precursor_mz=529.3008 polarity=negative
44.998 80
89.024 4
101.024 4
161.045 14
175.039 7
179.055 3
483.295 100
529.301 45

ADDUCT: [M+HCOO]-
CANDIDATE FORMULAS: C25H39F3N4O2 (+0.2 ppm), C24H46F2O5S (-1.7 ppm), C26H44O8 (-2.1 ppm), C18H36F4N10O (+3.4 ppm); 49 CHNOPSFCl formulas within 5 ppm
FORMULA: C26H44O8
PRECURSOR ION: C27H45O10-
FRAGMENTS: 483.295 C26H43O8-, 161.045 C6H9O5-, 101.024 C4H5O3-, 89.024 C3H5O3-, 44.998 CHO2-
NP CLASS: Terpenoids; Diterpenoids; Labdane diterpenoids
SMILES: C=C1C(OC2OC(CO)C(O)C(O)C2O)CC2C(C)(C)C(O)CCC2(C)C1CCC(C)=CCO
INSTRUMENT: Orbitrap ID-X
COLLISION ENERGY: 20% (normalized)
